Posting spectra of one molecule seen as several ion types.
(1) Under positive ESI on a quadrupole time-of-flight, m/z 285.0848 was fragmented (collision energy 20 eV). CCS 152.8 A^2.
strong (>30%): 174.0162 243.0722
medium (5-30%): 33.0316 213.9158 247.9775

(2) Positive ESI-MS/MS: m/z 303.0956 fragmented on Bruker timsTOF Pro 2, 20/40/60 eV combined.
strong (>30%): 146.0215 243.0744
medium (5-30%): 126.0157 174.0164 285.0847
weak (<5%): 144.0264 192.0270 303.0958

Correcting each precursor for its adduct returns 302.0881 from 285.0848 as [M+H-H2O]+, 302.0883 from 303.0956 as [M+H]+.
1. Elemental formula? C13H13F3N2O3
2. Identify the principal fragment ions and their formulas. from the [M+H-H2O]+ precursor, 243.0722 C11H10F3N2O+; 174.0162 C7H3F3NO+; 33.0316 CH5O+
3. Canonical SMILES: O=C(O)CC1CCCN1C(=O)c1ncccc1C(F)(F)F
